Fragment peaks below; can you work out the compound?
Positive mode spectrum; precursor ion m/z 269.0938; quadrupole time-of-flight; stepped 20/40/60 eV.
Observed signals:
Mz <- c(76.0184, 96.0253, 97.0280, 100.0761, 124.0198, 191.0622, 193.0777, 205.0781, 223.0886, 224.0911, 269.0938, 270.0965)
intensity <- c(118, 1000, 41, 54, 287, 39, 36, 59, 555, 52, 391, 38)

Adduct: [M+H]+
Formula: C12H13FN2O4
Smiles: COC1(C(=O)O)CCN(C(=O)c2ccc(F)cn2)C1
